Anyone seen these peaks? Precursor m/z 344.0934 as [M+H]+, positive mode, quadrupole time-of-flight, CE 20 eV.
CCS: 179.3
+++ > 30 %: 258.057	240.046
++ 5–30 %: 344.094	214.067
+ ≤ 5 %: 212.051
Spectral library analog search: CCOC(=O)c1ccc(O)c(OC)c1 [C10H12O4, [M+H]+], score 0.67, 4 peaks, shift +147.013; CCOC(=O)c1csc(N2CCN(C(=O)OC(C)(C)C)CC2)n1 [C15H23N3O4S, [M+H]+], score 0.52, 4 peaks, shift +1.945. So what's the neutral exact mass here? 343.0856. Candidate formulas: C18H14FNO5 (+1.5 ppm), C21H13NO4 (+4.9 ppm), C11H11F2N7O4 (+6.0 ppm), C9H19ClF4N3O2P (+6.3 ppm); 90 CHNOPSFCl formulas within 10 ppm. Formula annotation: C18H14FNO5. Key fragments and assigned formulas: 258.057 C14H9FNO3+; 240.046 C14H7FNO2+; 214.067 C13H9FNO+; 212.051 C13H7FNO+. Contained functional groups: carboxylic acid, ester, benzene ring, aryl fluoride. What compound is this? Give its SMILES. CC(CC(=O)O)OC(=O)c1ccc2noc(-c3ccc(F)cc3)c2c1.
